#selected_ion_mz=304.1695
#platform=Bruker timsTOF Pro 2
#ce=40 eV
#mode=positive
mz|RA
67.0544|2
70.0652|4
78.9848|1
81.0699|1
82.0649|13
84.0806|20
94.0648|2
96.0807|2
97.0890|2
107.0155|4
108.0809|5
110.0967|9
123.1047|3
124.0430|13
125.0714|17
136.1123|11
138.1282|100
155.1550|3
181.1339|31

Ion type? [M+H]+. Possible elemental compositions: C13H25N3O3S (+1.9 ppm), C16H21F4N (+4.0 ppm), C15H23F2NO3 (-7.8 ppm); 19 CHNOPSFCl formulas within 10 ppm. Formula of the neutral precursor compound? C13H25N3O3S. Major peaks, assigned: 181.1339 C10H17N2O+, 138.1282 C9H16N+, 136.1123 C9H14N+, 125.0714 C6H9N2O+, 124.0430 C3H10NO2S+, 110.0967 C7H12N+, 84.0806 C5H10N+, 82.0649 C5H8N+. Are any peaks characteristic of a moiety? 84.0806 = tetrahydropyridinium (piperidine type). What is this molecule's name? 3-(2-methanesulfonylethyl)-1-[1-(2-methylprop-2-en-1-yl)piperidin-4-yl]urea. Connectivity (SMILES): C=C(C)CN1CCC(NC(=O)NCCS(C)(=O)=O)CC1.
